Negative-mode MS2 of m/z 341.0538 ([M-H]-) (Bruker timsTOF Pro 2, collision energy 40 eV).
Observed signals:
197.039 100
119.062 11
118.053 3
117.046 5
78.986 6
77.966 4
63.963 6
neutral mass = 342.0605
precursor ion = C15H15ClFN2O2S-
fragments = 197.039 C8H9N2O2S-; 119.062 C7H7N2-; 117.046 C7H5N2-; 78.986 CH3O2S-; 63.963 O2S-
formula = C15H16ClFN2O2S
rdbe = 8
groups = aniline nitrogen; sulfonamide; benzene ring; aryl fluoride; aryl chloride
smiles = CS(=O)(=O)NCc1ccc(NCc2ccc(Cl)c(F)c2)cc1
name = N-[(4-{[(4-chloro-3-fluorophenyl)methyl]amino}phenyl)methyl]methanesulfonamide
